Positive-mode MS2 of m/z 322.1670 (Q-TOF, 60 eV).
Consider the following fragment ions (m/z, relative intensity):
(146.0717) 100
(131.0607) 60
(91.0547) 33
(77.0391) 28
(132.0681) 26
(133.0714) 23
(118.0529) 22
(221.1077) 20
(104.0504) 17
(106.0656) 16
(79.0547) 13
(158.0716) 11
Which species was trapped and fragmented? [M+H]+. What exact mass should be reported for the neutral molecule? 321.1590. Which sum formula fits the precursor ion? C18H20N5O+. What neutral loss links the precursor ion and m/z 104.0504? C11H14N4O. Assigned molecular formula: C18H19N5O. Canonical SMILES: O1CCN(c2nnnn2-c2ccc(C)cc2)CC1c1ccccc1.
